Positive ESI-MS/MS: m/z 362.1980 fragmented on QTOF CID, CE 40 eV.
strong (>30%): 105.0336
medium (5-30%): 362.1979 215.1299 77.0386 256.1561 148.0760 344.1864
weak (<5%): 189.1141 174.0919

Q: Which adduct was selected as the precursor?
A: [M+H]+
Q: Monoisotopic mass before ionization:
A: 361.1903
Q: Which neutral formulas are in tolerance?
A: C21H23N5O (+1.3 ppm), C17H31NO5S (-4.3 ppm), C18H27N5OS (-8.1 ppm), C12H26F3N5O4 (-8.2 ppm); 43 CHNOPSFCl formulas within 10 ppm
Q: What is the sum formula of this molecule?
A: C21H23N5O
Q: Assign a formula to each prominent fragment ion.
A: 215.1299 C12H15N4+, 105.0336 C7H5O+, 77.0386 C6H5+
Q: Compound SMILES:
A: CN(C)c1nc(N2CCN(C(=O)c3ccccc3)CC2)nc2ccccc12
